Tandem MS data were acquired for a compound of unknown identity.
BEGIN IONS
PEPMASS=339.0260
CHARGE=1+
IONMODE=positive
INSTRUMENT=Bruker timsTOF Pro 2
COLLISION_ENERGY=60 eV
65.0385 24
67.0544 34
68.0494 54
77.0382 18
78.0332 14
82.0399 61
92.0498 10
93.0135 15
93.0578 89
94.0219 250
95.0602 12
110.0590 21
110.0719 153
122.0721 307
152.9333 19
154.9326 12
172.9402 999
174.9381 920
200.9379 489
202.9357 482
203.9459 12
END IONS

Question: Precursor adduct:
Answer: [M+H]+
Question: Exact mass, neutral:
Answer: 338.0179
Question: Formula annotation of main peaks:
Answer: 172.9402 C6H3BrF+; 94.0219 C6H3F+; 82.0399 C3H4N3+
Question: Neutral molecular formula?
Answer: C13H12BrFN4O
Question: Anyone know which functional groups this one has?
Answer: amide, benzene ring, aryl fluoride, aryl bromide
Question: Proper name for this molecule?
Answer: 3-bromo-5-fluoro-N-({5H,6H,7H-pyrrolo[2,1-c][1,2,4]triazol-3-yl}methyl)benzamide
Question: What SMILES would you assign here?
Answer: c1c(Br)cc(F)cc1C(=O)NCc1nnc2n1CCC2
